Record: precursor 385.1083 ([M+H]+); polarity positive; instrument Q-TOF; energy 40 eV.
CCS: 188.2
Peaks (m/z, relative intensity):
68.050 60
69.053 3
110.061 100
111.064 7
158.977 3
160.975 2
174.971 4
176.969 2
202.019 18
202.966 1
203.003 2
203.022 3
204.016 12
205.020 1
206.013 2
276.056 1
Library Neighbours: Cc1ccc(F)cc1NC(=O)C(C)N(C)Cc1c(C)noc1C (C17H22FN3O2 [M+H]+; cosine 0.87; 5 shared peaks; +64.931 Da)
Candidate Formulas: C18H22Cl2N2O3 (+0.7 ppm), C16H21ClN4O3S (-3.3 ppm), C24H17ClN2O (-5.0 ppm), C21H20O5S (-5.5 ppm), C11H20F4N2O6S (+8.3 ppm); 172 CHNOPSFCl formulas within 10 ppm
Formula: C18H22Cl2N2O3
Groups: ester; tertiary amine; benzene ring; aryl chloride
Smiles: C(C)N(Cc1c(C)noc1C)C(C(=O)OCC)c1cc(Cl)cc(Cl)c1
